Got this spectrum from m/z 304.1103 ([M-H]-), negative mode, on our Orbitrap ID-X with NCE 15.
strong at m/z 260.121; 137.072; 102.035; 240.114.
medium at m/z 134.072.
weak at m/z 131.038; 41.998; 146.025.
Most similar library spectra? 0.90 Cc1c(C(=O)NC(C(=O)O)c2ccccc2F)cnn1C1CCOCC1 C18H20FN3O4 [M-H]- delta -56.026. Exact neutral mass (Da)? 305.1176. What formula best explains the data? C15H16FN3O3. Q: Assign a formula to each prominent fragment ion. 260.121 C14H15FN3O-, 137.072 C7H9N2O-, 102.035 C7H4N-. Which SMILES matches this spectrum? Cc1nn(C)c(C)c1C(=O)NC(C(=O)O)c1ccccc1F.
